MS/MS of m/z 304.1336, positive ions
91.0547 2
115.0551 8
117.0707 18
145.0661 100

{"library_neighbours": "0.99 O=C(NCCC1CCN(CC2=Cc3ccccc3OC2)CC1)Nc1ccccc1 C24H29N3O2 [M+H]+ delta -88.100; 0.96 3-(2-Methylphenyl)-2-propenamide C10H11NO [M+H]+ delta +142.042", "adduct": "[M+H-NH3]+", "neutral_mass": "320.1525", "candidate_formulas": "C20H20N2O2 (+1.2 ppm), C12H21F5N2O2 (+1.7 ppm), C9H22F2N4O6 (+6.7 ppm); 34 CHNOPSFCl formulas within 10 ppm", "formula": "C20H20N2O2", "fragments": "145.0661 C10H9O+; 117.0707 C9H9+; 115.0551 C9H7+", "smiles": "NC(=O)C1Cc2ccccc2CN1C(=O)c1ccc2c(c1)CCC2", "instrument": "Bruker timsTOF Pro 2", "collision_energy": "40 eV", "ccs": "173.4"}
